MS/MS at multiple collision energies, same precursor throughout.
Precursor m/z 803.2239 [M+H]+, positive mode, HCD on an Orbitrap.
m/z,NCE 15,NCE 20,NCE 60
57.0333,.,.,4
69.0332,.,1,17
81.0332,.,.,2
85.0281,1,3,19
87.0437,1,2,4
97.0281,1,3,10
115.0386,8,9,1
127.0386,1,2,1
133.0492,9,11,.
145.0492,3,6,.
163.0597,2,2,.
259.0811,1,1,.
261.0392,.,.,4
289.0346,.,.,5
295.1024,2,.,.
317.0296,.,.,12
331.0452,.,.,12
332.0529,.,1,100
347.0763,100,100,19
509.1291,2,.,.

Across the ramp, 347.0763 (C17H15O8+) is the base peak at the low end and 332.0529 (C16H12O8+) at the high end.
Question: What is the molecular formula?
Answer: C34H42O22
Question: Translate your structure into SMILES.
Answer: COc1cc(-c2oc3cc(O)c(OC)c(O)c3c(=O)c2OC2OC(COC3OC(CO)C(O)C(O)C3O)C(O)C(O)C2OC2OCC(O)(CO)C2O)ccc1O
Question: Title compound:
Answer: 3-O-[b-D-Apiofuranosyl-(1-2)-[b-D-glucopyranosyl-(
